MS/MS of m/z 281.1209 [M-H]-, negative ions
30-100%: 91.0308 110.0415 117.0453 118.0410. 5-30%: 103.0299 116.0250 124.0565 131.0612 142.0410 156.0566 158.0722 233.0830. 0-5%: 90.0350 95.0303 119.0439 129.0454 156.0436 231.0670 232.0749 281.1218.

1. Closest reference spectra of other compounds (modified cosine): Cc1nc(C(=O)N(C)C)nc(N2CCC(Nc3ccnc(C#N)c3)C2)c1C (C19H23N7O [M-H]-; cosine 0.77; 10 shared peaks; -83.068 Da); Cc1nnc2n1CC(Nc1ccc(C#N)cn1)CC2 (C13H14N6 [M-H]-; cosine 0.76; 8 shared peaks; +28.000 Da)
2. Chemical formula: C16H15FN4
3. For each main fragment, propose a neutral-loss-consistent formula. 158.0722 C9H8N3-; 118.0410 C6H4N3-; 117.0453 C7H5N2-; 110.0415 C6H5FN-; 91.0308 C5H3N2-
4. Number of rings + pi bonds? 11
5. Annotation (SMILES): N#Cc1ccc(NC2CCN(c3ccccc3F)C2)nc1
6. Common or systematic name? 6-{[1-(2-fluorophenyl)pyrrolidin-3-yl]amino}pyridine-3-carbonitrile
7. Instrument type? Bruker timsTOF Pro 2
8. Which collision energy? 40 eV
9. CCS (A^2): 168.6
